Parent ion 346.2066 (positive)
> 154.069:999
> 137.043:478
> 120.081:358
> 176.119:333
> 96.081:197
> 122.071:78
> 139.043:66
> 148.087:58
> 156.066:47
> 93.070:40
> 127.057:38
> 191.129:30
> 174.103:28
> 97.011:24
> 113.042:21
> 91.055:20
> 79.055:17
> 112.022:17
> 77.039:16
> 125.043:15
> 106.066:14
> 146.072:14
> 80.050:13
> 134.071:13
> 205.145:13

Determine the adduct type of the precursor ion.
[M+H]+
Formula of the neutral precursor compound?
C18H27N5S
Top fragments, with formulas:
191.129 C10H15N4+; 176.119 C10H14N3+; 154.069 C8H12NS+; 148.087 C8H10N3+; 137.043 C8H9S+; 122.071 C6H8N3+; 96.081 C6H10N+
Common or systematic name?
N-[(2-tert-butyl-1,3-thiazol-5-yl)methyl]-1-(6-methylpyridazin-3-yl)piperidin-3-amine
Identify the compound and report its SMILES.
Cc1ccc(N2CCCC(NCc3cnc(C(C)(C)C)s3)C2)nn1
Instrument:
Bruker timsTOF Pro 2
Which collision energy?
40 eV
Collision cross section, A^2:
183.6
